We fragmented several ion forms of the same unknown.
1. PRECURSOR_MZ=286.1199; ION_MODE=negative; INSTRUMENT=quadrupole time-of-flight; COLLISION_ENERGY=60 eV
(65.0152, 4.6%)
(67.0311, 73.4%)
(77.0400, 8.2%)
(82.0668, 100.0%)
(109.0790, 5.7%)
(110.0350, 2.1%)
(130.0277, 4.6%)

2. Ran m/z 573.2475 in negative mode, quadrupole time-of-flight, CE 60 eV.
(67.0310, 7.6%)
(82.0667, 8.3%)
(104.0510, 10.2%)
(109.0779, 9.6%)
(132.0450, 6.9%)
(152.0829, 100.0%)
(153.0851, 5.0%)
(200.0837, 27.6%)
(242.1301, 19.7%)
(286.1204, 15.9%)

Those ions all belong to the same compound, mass 287.1272 from 286.1199 as [M-H]-; 287.1274 from 573.2475 as [2M-H]-.
Formula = C15H17N3O3
Fragments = from the [2M-H]- precursor, 286.1204 C15H16N3O3-, 242.1301 C14H16N3O-, 200.0837 C11H10N3O-, 152.0829 C7H10N3O-, 104.0510 C7H6N-
Smiles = CCCn1nccc1C(=O)NCc1cccc(C(=O)O)c1
Name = 3-{[(1-propyl-1H-pyrazol-5-yl)formamido]methyl}benzoic acid
